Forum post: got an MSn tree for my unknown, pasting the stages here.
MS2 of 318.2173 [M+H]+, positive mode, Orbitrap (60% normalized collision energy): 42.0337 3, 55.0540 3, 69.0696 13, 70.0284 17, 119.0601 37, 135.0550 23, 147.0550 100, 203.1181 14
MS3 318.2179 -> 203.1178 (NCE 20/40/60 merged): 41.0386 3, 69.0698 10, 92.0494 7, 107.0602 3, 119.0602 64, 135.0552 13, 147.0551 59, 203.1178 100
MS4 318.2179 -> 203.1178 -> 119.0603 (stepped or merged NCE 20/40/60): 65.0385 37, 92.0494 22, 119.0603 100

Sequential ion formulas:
C18H28N3O2+ -(C6H13NO)-> C12H15N2O+ -(C5H8O)-> C7H7N2+
{"formula": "C18H27N3O2", "smiles": "CC1COCCN(C(=O)Nc2ccccc2N2CCCCC2)C1"}
